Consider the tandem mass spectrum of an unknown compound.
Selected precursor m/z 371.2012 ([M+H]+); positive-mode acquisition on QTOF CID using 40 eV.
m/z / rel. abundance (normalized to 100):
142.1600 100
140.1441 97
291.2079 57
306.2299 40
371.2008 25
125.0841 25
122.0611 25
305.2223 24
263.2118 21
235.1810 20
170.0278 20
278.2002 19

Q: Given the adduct [M+H]+, what is the neutral mass? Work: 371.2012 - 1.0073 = 370.1939 Da.
How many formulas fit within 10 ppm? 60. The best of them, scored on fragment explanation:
C16H27FN6OS -3.2 ppm, 96%
C18H30N2O4S +3.5 ppm, 100%
C13H31ClN6O2S +5.8 ppm, 90%
C12H31N6O3PS +6.3 ppm, 90%
C13H28F2N6O2S -6.3 ppm, 90%
C18H30N2O4S (+3.5 ppm, RDBE 5) gives the best fit to the product ions.
So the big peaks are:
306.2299 C18H30N2O2+, loss of HO2S
305.2223 C18H29N2O2+, loss of H2O2S
291.2079 C17H27N2O2+, loss of CH4O2S
142.1600 C9H20N+, loss of C9H11NO4S
140.1441 C9H18N+, loss of C9H13NO4S
125.0841 C7H11NO+, loss of C11H20NO3S
122.0611 C7H8NO+, loss of C11H23NO3S
Substructure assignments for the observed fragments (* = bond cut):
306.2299 *CCC(C(=O)N1CC(C)(C)CC(C)(C)C1)C1(*)CN(C(C)=O)C1
305.2223 *CCC(C(=O)N1CC(C)(C)CC(C)(C)C1)C1(*)CN(C(C)=O)C1
291.2079 *CC(C(=O)N1CC(C)(C)CC(C)(C)C1)C1(*)CN(C(C)=O)C1
142.1600 *N1CC(C)(C)CC(C)(C)C1
Final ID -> CC(=O)N1CC2(C1)C(C(=O)N1CC(C)(C)CC(C)(C)C1)CCS2(=O)=O | C18H30N2O4S
